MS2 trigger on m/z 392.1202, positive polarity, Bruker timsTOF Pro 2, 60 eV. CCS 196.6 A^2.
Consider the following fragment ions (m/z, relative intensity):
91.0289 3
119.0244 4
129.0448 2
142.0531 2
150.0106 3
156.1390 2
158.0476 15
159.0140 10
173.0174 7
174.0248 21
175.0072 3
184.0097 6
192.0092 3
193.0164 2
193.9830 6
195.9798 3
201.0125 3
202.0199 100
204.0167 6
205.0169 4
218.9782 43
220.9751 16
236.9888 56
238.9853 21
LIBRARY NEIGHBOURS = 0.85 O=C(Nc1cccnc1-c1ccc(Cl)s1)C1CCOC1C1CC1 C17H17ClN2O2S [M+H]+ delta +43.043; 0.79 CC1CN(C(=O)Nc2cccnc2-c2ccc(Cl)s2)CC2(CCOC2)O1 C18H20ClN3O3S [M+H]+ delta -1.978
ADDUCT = [M+H]+
CANDIDATE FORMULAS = C19H22ClN3O2S (+2.0 ppm), C13H24ClF2N3O4S (-3.8 ppm), C10H19F2N5O9 (-5.5 ppm); 142 CHNOPSFCl formulas within 10 ppm
FORMULA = C19H22ClN3O2S
PRECURSOR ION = C19H23ClN3O2S+
FRAGMENTS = 236.9888 C10H6ClN2OS+, 218.9782 C10H4ClN2S+, 193.9830 C9H5ClNS+, 184.0097 C10H4N2S+, 174.0248 C9H6N2S+, 173.0174 C9H5N2S+, 159.0140 C9H5NS+, 119.0244 C6H3N2O+
GROUPS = urea; pyridine; pyrrolidine; thiophene; aryl chloride
SMILES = C1C(C2CCOCC2)CCN1C(=O)Nc1cccnc1-c1ccc(Cl)s1
